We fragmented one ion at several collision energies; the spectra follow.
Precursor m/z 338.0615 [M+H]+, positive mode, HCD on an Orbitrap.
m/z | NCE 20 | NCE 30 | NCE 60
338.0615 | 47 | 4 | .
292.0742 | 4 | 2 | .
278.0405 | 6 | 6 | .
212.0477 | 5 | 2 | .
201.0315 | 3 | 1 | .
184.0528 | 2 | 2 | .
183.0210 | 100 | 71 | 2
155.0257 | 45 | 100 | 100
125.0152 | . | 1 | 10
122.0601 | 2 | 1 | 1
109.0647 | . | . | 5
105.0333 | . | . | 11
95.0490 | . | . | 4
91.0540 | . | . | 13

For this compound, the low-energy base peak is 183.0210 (C9H8ClO2+) and the high-energy base peak is 155.0257 (C8H8ClO+).
1. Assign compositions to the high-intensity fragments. 183.0210 C9H8ClO2+; 155.0257 C8H8ClO+; 125.0152 C7H6Cl+; 105.0333 C7H5O+; 91.0540 C7H7+
2. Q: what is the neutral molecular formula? C16H16ClNO3S
3. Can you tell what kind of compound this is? Organic acids and derivatives > Carboxylic acids and derivatives > Amino acids, peptides, and analogues
4. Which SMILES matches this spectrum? C(=O)(OC)C(c1ccccc1Cl)N1CCC2SC(=O)C=C2C1
5. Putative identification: clopidogrel thiolactone
